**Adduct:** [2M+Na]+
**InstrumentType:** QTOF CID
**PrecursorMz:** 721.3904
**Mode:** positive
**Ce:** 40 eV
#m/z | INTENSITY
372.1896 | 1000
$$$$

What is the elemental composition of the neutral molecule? C18H27N3O4. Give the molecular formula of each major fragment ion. 372.1896 C18H27N3NaO4+.
